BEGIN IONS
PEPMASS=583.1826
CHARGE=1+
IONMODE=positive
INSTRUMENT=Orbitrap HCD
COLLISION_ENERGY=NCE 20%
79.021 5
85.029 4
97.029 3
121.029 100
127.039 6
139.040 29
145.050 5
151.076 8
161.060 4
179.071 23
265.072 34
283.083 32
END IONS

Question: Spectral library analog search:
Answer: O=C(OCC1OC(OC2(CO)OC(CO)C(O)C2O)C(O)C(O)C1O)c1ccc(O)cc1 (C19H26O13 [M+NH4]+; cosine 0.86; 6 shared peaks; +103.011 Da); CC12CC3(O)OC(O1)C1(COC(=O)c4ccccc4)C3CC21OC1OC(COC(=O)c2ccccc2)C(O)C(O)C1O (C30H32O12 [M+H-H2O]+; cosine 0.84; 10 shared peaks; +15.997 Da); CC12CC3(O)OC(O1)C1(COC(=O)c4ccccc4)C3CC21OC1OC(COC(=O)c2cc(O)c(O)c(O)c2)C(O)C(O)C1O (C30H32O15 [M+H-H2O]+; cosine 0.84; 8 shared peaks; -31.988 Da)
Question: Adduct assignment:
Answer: [M+H-H2O]+
Question: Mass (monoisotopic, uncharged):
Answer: 600.1843
Question: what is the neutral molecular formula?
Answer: C30H32O13
Question: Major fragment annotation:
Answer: 283.083 C13H15O7+, 265.072 C13H13O6+, 121.029 C7H5O2+
Question: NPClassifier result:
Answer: Terpenoids / Monoterpenoids
Question: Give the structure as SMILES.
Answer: CC12CC3(O)OC(O1)C1(COC(=O)c4ccccc4)C3CC21OC1OC(COC(=O)c2ccc(O)cc2)C(O)C(O)C1O
Question: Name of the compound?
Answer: mudanpioside C
